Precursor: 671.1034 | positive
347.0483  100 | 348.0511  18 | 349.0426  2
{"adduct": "[2M+Na]+", "formula": "C14H13FN2O4S", "instrument": "Bruker timsTOF Pro 2", "collision_energy": "stepped 20/40/60 eV", "ccs": "237.7"}
